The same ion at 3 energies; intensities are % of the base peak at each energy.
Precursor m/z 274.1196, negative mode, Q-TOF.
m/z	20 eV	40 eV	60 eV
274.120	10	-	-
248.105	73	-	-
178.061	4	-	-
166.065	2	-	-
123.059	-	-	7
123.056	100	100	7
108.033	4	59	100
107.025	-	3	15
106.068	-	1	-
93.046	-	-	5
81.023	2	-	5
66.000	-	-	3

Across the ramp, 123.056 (C6H7N2O-) is the base peak at the low end and 108.033 (C5H4N2O-) at the high end.
Adduct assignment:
[M-H]-
Composition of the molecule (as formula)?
C14H17N3O3
Proposed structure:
C#CC1(O)CCN(C(=O)Nc2ccnc(OC)c2)CC1
